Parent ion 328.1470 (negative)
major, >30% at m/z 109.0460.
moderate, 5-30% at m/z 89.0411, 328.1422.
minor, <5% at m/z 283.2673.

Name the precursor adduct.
[M-H]-
State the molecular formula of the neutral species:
C18H20FN3O2
Which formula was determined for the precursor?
C18H19FN3O2-
Annotated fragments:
109.0460 C7H6F-
Which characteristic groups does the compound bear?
amide; secondary amine; benzene ring; aryl fluoride
Identified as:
2-({2-[2-(3-fluorophenyl)acetamido]ethyl}amino)-2-phenylacetamide
Structure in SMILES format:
NC(=O)C(NCCNC(=O)Cc1cccc(F)c1)c1ccccc1
MS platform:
Bruker timsTOF Pro 2
Which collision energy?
stepped 20/40/60 eV
CCS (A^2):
179.8
